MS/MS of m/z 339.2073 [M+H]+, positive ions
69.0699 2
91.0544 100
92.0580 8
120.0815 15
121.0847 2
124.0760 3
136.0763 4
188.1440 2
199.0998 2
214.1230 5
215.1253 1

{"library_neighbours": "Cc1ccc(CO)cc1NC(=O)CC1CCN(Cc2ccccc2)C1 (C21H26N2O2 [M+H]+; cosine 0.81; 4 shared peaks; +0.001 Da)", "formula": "C21H26N2O2", "groups": "amide, methoxy, tertiary amine, benzene ring", "smiles": "O(C)c1ccccc1NC(=O)CN(Cc1ccccc1)C(C)C1CC1", "name": "2-[benzyl(1-cyclopropylethyl)amino]-N-(2-methoxyphenyl)acetamide", "instrument": "Bruker timsTOF Pro 2", "collision_energy": "40 eV", "ccs": "185.7"}
